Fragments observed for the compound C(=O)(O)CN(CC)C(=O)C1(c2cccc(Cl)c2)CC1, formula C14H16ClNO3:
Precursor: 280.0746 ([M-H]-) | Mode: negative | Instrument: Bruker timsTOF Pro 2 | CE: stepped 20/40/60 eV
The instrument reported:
124.076   2 C7H10NO-
207.046   81
208.053   100 C11H11ClNO-
236.084   66 C13H15ClNO-
280.075   89 C14H15ClNO3-
CCS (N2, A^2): 168.0
